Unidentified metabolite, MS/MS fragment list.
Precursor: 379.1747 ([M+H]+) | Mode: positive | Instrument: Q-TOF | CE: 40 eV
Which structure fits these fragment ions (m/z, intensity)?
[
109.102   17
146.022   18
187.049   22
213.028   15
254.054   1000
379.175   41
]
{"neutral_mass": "378.1667", "formula": "C19H21F3N4O", "rdbe": "10", "smiles": "Cc1c(C(=O)N2CC3(CCC3)CC2C)cnn1-c1ccc(C(F)(F)F)cn1"}
